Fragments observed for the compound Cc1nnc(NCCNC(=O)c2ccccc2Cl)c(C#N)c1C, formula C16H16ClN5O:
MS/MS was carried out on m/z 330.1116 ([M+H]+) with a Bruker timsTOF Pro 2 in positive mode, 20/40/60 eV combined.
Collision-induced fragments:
[75.0240,3] = C6H3+, [111.0005,38] = C6H4Cl+, [138.9957,100] = C7H4ClO+, [149.0832,9]
[175.0986,29] = C9H11N4+, [182.0374,73] = C9H9ClNO+, [312.1019,6] = C16H15ClN5+, [330.1119,63] = C16H17ClN5O+
